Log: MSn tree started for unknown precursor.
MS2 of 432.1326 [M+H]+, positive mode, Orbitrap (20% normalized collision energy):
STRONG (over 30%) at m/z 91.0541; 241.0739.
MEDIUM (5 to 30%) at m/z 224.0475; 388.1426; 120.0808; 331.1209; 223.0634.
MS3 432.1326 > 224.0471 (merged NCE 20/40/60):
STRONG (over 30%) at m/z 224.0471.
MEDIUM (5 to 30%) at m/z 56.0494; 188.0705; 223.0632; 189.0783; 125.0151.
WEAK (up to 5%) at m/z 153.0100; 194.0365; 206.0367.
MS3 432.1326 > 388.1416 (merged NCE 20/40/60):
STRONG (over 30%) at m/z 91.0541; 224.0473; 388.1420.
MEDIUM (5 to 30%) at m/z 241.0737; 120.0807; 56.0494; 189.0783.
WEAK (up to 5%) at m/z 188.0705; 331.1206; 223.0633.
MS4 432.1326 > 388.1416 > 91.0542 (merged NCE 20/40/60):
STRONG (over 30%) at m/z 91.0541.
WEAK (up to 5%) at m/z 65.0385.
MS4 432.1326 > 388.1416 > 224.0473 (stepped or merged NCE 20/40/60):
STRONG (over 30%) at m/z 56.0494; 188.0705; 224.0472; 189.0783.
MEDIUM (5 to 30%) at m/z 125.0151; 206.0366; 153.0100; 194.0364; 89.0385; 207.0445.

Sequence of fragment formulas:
C21H23ClN3O5+ -(C10H12N2O3)-> C11H11ClNO2+
C21H23ClN3O5+ -(CO2)-> C20H23ClN3O3+ -(C13H16ClN3O3)-> C7H7+
C21H23ClN3O5+ -(CO2)-> C20H23ClN3O3+ -(C9H12N2O)-> C11H11ClNO2+
formula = C21H22ClN3O5
smiles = O=C(CNC(=O)OCc1ccccc1)NCCN1Cc2cc(Cl)ccc2OCC1=O
